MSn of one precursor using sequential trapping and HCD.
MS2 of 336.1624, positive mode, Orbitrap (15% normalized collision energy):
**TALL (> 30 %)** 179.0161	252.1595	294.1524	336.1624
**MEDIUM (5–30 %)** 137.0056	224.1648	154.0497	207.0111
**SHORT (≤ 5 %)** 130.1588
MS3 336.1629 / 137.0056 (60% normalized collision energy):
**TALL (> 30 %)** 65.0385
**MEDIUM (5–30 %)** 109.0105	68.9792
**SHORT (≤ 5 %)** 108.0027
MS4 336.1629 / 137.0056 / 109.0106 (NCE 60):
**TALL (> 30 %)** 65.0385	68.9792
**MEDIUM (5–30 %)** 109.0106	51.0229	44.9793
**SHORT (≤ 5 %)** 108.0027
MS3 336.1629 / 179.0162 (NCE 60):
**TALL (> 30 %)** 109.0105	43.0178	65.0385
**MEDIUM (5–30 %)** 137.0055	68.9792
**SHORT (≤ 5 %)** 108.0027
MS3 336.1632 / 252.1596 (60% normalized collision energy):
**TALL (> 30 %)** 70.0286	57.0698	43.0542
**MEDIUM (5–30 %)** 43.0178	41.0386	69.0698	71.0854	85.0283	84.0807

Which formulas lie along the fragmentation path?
C18H26NO3S+, minus C11H21NO2 gives C7H5OS+, minus CO gives C6H5S+
C18H26NO3S+, minus C9H19NO gives C9H7O2S+
C18H26NO3S+, minus C4H4S gives C14H22NO3+
Adduct: [M+H]+
Formula: C18H25NO3S
Smiles: CCCCC(CC)CN1C(=O)C(O)=C(C(C)=O)C1c1cccs1
